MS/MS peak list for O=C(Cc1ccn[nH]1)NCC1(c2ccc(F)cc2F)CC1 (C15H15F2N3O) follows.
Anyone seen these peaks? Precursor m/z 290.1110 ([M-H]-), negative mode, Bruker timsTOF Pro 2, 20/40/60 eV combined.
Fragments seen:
[79.0303, 14][C4H3N2-] [81.0461, 13][C4H5N2-] [107.0252, 100][C5H3N2O-]
[162.0722, 17][C10H9FN-] [270.1048, 6][C15H13FN3O-] [290.1111, 5][C15H14F2N3O-]
Collision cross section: 162.2
